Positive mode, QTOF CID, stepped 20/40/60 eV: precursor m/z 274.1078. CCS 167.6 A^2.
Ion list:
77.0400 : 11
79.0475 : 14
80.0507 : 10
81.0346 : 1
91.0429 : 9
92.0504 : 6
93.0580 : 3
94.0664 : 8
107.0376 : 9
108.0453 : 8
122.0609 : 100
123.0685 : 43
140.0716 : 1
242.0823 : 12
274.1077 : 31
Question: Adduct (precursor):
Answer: [M+H]+
Question: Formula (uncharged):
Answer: C15H15NO4
Question: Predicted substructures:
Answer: ester, methoxy, benzene ring, pyridine
Question: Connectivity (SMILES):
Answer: COC(=O)c1ccc(OCc2cccc(OC)n2)cc1
